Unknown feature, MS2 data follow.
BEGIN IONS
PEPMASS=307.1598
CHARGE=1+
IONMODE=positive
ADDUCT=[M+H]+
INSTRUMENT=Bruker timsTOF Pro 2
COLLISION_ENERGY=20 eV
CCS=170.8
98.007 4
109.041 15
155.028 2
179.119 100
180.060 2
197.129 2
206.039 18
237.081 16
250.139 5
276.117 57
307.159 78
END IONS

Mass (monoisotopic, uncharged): 306.1514. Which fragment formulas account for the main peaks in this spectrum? 276.117 C14H18N3OS+; 206.039 C9H8N3OS+; 179.119 C10H15N2O+. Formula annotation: C15H22N4OS. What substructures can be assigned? amide; pyrazole; thiazole. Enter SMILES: CCC(CC)n1nc(C(=O)N(C)Cc2cscn2)cc1C.
